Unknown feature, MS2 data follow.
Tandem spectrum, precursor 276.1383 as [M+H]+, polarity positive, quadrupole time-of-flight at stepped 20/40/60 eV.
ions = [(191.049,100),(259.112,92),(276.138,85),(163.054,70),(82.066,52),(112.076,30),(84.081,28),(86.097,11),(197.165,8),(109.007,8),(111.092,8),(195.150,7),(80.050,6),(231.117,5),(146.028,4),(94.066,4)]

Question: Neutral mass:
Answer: 275.1304
Question: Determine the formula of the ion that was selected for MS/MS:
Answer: C11H22N3O3S+
Question: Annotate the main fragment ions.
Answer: 259.112 C11H19N2O3S+, 191.049 C6H11N2O3S+, 163.054 C5H11N2O2S+, 112.076 C6H10NO+, 82.066 C5H8N+
Question: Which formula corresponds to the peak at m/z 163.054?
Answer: C5H11N2O2S+
Question: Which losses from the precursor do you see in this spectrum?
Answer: H3N (ammonia) to 259.112
Question: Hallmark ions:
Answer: 84.081 = tetrahydropyridinium (piperidine type)
Question: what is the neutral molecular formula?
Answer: C11H21N3O3S
Question: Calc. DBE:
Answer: 3
Question: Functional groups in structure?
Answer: amide; sulfonamide; piperidine
Question: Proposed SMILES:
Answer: C1CCC(NC(=O)C2CCN(S(N)(=O)=O)CC2)C1
